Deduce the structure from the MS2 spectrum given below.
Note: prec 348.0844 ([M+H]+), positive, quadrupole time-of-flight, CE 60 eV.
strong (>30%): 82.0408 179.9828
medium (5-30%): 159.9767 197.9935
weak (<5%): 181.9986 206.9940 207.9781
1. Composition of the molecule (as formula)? C13H13ClF3N5O
2. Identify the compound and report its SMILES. CC(C)n1ncnc1CNC(=O)c1ncc(C(F)(F)F)cc1Cl
